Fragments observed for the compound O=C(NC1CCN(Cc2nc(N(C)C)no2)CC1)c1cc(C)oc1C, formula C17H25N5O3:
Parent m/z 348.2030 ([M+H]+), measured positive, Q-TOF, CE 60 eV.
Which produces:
dominant (30-100%): m/z 123.045 [C7H7O2+]
intermediate (5-30%): m/z 81.034 [C5H5O+] 105.070 175.087 [C10H11N2O+]
minor (0-5%): m/z 77.039 [C6H5+] 79.055 [C6H7+] 91.054 95.049 [C6H7O+] 134.061 [C8H8NO+]
